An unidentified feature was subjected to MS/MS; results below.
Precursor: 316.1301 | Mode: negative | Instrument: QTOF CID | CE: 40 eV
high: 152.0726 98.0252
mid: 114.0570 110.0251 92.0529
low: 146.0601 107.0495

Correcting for [M-H]-, the parent compound comes out at 316.1301 + 1.0073 = 317.1374 Da.
Against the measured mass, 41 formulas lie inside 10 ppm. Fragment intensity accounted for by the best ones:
C16H19N3O4 -0.6 ppm, 100%
C11H20ClN7O2 +2.1 ppm, 100%
C10H20N7O3P +2.7 ppm, 100%
C9H19N9O2S -2.7 ppm, 100%
C12H15N9O2 +7.9 ppm, 100%
Although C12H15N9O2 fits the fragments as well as C16H19N3O4 does, the formula is C16H19N3O4 (-0.6 ppm, RDBE 9).
The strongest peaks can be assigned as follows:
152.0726 C8H10NO2-, loss of C8H8N2O2
114.0570 C5H8NO2-, loss of C11H10N2O2
110.0251 C5H4NO2-, loss of C11H14N2O2
107.0495 C7H7O-, loss of C9H11N3O3
98.0252 C4H4NO2-, loss of C12H14N2O2
92.0529 C6H6N-, loss of C10H12N2O4
Fragmentation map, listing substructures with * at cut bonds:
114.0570 *N1CCC(C(=O)O)C1
110.0251 *C(=O)C1CC(=O)N(*)C1
92.0529 *Cc1ccccn1
Best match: O=C(O)C1CCN(C(=O)C2CC(=O)N(Cc3ccccn3)C2)C1 [C16H19N3O4]
Spatial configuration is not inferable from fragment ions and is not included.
